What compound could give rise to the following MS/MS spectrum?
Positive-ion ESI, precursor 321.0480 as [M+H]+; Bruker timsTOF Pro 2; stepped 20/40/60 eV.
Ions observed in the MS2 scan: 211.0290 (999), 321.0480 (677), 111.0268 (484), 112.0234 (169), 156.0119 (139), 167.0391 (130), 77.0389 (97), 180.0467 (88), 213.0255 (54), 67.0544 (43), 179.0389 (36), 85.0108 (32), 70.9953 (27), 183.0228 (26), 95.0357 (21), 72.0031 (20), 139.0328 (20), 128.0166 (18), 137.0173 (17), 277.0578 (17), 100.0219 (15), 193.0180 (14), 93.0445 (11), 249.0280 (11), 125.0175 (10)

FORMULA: C13H12N4O2S2
NAME: 2-(thiophen-2-yl)ethyl 4-methyl-2-(4H-1,2,4-triazol-3-yl)-1,3-thiazole-5-carboxylate
SMILES: Cc1nc(-c2nnc[nH]2)sc1C(=O)OCCc1cccs1
